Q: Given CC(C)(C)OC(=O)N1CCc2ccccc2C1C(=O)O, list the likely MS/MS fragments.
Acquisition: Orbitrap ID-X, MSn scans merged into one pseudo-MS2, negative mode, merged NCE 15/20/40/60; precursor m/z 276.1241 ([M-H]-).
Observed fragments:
+++ (> 30 %): 146.0608 [C9H8NO-]
++ (5–30 %): 41.9983 [CNO-]	91.0553 [C7H7-]	119.0502 [C8H7O-]	130.0657 [C9H8N-]
+ (≤ 5 %): 57.0340 [C3H5O-]	73.0653 [C4H9O-]	117.0550	175.0629 [C10H9NO2-]	232.1331 [C14H18NO2-]
